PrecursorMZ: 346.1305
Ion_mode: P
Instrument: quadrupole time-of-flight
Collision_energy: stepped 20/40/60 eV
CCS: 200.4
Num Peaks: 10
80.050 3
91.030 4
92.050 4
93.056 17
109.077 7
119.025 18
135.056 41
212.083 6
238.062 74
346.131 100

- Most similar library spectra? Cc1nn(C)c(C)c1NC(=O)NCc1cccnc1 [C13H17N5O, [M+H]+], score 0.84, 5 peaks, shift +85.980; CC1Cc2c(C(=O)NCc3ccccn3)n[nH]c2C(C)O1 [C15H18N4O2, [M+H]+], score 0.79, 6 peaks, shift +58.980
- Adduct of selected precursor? [M+H]+
- Anyone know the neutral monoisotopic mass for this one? 345.1226
- Write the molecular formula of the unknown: C19H15N5O2
- Main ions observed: 238.062 C13H8N3O2+; 135.056 C7H7N2O+; 119.025 C6H3N2O+
- Please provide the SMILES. c1cc(Oc2ccc(NC(=O)NCc3cccnc3)cn2)ccc1C#N
